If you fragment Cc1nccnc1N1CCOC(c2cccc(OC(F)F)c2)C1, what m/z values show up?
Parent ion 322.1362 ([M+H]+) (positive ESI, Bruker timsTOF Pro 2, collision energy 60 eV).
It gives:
69.045 128
81.045 183 C4H5N2+
91.054 138 C7H7+
93.045 263 C5H5N2+
94.053 216 C5H6N2+
95.061 999 C5H7N2+
107.060 149 C6H7N2+
109.076 217
115.055 165 C9H7+
120.056 585 C6H6N3+
122.071 207 C6H8N3+
128.050 176
134.071 442 C7H8N3+
146.072 130 C8H8N3+
167.070 161
168.069 768
169.076 412
181.076 145
182.081 167
183.090 129
Ion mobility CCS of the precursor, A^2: 165.5
